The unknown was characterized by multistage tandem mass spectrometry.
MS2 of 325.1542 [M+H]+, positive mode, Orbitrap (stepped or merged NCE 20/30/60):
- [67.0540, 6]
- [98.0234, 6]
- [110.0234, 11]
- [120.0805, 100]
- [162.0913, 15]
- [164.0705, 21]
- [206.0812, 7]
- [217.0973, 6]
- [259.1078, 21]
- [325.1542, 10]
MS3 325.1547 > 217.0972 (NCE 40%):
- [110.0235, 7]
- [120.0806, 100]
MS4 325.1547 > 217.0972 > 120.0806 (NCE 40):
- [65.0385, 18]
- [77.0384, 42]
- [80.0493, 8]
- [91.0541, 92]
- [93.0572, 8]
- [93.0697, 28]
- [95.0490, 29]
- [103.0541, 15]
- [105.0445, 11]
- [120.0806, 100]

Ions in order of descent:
C19H21N2O3+ -(C7H8O)-> C12H13N2O2+ -(C4H3NO2)-> C8H10N+
Question: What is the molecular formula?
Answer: C19H20N2O3
Question: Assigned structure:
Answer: CC(=O)N(CN1C(=O)C2C3C=CC(C3)C2C1=O)c1ccc(C)cc1
Question: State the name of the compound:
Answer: N-[(1,3-dioxo-1,3,3a,4,7,7a-hexahydro-2H-4,7-methanoisoindol-2-yl)methyl]-N-(4-methylphenyl)acetamide
